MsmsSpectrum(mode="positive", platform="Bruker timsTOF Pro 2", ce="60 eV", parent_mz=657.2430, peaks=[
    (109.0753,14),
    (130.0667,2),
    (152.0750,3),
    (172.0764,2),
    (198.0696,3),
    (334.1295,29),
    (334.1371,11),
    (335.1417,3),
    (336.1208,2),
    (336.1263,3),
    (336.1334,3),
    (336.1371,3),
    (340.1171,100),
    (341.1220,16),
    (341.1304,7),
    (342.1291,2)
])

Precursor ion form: [2M+Na]+. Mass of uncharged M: 317.1277. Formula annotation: C18H15N5O. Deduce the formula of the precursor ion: C36H30N10NaO2+. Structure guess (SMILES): Cc1c(C(=O)Nc2cccc3[nH]ccc23)cnn1-c1ccccn1. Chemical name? N-(1H-indol-4-yl)-5-methyl-1-(pyridin-2-yl)-1H-pyrazole-4-carboxamide.
